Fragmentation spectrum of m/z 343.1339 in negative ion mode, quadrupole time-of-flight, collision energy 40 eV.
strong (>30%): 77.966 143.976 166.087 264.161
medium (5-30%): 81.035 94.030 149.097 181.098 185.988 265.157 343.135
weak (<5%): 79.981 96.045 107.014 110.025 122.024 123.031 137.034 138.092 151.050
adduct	[M-H]-
formula	C15H24N2O5S
groups	amide, sulfonamide, furan
smiles	CCCN(CC1CCCCO1)C(=O)c1cc(S(N)(=O)=O)oc1C
name	2-methyl-N-[(oxan-2-yl)methyl]-N-propyl-5-sulfamoylfuran-3-carboxamide
